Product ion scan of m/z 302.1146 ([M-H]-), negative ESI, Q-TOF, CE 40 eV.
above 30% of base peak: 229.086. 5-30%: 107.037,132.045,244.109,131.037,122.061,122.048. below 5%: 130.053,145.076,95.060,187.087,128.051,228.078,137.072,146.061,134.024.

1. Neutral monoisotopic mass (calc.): 303.1219
2. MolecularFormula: C15H17N3O4
3. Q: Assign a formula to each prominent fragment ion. 244.109 C13H14N3O2-; 132.045 C8H6NO-; 122.061 C7H8NO-
4. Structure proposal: CCc1cc(C(=O)N(C)c2ccc(OCC(=O)O)cc2)n[nH]1
